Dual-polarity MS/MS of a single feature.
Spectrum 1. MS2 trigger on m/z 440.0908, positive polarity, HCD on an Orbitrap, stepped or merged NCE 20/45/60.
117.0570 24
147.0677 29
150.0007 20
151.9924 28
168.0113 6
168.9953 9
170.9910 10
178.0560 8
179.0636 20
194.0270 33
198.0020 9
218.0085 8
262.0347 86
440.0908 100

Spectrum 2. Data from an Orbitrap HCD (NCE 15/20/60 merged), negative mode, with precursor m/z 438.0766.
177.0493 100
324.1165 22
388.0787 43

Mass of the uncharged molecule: 439.0835 from 440.0908 as [M+H]+; 439.0839 from 438.0766 as [M-H]-.
Give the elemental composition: C19H19F2N3O3S2. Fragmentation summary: from the [M+H]+ precursor, 262.0347 C10H10F2NO3S+; 194.0270 C9H8NO2S+; 179.0636 C9H11N2S+; 147.0677 C9H9NO+; 117.0570 C8H7N+. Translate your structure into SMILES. Cc1nn(CCNC(=O)c2ccccc2S(=O)(=O)C(F)F)c(C)c1-c1ccsc1.
